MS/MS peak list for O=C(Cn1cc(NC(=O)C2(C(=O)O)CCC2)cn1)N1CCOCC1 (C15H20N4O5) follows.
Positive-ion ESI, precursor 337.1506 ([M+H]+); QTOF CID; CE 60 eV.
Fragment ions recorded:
**>30%** 176.0459,122.0355,100.0765,96.0567
**5-30%** 149.0349,147.0561,121.0403,120.0563,106.0409,95.0249,94.0410,93.0458,88.0764,79.0296,69.0460
